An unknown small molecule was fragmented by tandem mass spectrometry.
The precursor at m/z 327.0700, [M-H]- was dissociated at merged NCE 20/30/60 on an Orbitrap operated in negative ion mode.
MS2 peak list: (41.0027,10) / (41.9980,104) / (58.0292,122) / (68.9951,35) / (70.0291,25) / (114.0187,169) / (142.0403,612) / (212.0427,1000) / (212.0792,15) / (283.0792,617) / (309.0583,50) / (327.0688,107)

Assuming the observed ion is [M-H]-, M is 327.0700 + 1.0073 = 328.0773 Da.
Formula: C13H11F3N4O3, -3.2 ppm, RDBE 9 (one of 45 candidates at 5 ppm).
Taking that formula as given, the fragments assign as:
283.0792 C12H10F3N4O-, loss of carbon dioxide (CO2)
212.0427 C9H5F3N3-, loss of C4H5NO3
142.0403 C8H4N3-, loss of C5H6F3NO3
114.0187 C4H4NO3-, loss of C9H6F3N3
58.0292 C2H4NO-, loss of C11H6F3N3O2
ID: N(c1nc(C(F)(F)F)nc2ccccc12)C(CC(N)=O)C(=O)O  FORMULA: C13H11F3N4O3
